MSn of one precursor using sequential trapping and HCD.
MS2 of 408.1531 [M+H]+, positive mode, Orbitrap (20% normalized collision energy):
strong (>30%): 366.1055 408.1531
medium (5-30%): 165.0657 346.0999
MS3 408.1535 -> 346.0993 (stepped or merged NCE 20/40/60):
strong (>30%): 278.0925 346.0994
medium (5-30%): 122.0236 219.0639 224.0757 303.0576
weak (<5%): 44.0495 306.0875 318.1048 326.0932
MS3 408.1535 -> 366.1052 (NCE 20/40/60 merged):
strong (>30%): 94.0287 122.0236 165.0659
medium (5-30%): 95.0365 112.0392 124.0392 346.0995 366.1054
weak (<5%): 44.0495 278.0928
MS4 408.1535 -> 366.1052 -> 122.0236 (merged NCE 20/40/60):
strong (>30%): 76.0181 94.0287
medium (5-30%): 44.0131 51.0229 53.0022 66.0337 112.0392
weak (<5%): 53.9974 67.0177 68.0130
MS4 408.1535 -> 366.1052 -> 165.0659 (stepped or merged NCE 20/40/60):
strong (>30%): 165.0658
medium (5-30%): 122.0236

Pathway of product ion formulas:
C20H21F3N3O3+ -(C3H7F)-> C17H14F2N3O3+
Q: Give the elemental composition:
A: C20H20F3N3O3
Q: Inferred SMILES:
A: CC(C)Oc1cncc(C(=O)N2CCNC(=O)C2c2ccc(C(F)(F)F)cc2)c1
